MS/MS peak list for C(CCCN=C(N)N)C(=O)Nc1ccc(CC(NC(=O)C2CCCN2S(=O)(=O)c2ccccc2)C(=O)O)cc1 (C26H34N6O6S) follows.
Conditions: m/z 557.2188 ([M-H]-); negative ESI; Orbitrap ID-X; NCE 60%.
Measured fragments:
m/z abundance label
141.001 100 C6H5O2S-
182.028 40 C8H8NO2S-
63.962 30 O2S-
118.066 28 C8H8N-
106.066 9 C7H8N-
205.134 9 C12H17N2O-
93.034 8
162.056 8 C9H8NO2-
156.012 7 C6H6NO2S-
64.970 7 HO2S-
98.061 6 C5H8NO-
92.050 5 C6H6N-
217.134 5 C13H17N2O-
230.129 4
232.145 4 C13H18N3O-
133.077 4 C8H9N2-
